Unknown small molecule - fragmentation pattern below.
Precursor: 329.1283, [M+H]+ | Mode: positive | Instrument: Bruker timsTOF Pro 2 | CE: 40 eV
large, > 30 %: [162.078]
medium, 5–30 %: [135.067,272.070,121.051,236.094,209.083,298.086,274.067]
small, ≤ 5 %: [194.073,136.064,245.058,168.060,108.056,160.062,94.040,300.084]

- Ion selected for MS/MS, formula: C16H18ClN6+
- Which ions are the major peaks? 298.086 C15H13ClN5+; 272.070 C13H11ClN5+; 236.094 C13H10N5+; 194.073 C11H13ClN+; 168.060 C9H11ClN+; 162.078 C7H8N5+; 160.062 C7H6N5+; 121.051 C5H5N4+
- Which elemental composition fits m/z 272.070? C13H11ClN5+
- Identify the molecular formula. C16H17ClN6
- Anyone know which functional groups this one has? tertiary amine; aniline nitrogen; benzene ring; piperazine; aryl chloride
- Give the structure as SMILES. c1(N2CCN(C)C(c3ccccc3Cl)C2)nccn2cnnc12
